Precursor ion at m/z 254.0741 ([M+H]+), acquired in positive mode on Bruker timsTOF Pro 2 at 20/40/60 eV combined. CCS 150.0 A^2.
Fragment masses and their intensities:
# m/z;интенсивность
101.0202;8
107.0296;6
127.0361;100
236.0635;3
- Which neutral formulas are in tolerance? C6H15N5O2S2 (+0.4 ppm), C11H9F2N3O2 (+2.1 ppm), C8H10F3N3O3 (-2.4 ppm); 17 CHNOPSFCl formulas within 10 ppm
- State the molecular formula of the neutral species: C11H9F2N3O2
- Write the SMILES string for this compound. n1nn(Cc2ccc(F)cc2F)c(C)c1C(=O)O
